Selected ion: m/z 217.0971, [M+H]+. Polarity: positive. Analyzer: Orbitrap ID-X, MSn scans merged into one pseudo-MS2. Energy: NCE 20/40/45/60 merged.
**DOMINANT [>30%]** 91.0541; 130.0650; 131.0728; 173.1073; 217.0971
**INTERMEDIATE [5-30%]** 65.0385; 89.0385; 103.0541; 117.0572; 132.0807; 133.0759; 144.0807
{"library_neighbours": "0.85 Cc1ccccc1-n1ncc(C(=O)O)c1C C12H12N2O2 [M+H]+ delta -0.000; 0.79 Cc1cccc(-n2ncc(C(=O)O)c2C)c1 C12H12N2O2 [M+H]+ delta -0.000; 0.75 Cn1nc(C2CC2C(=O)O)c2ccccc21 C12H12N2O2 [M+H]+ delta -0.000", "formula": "C12H12N2O2", "fragments": "173.1073 C11H13N2+, 91.0541 C7H7+, 89.0385 C7H5+", "groups": "carboxylic acid, benzene ring, pyrazole", "smiles": "Cc1c(C(=O)O)cnn1-c1ccc(C)cc1", "name": "5-methyl-1-(4-methylphenyl)-1H-pyrazole-4-carboxylic acid"}
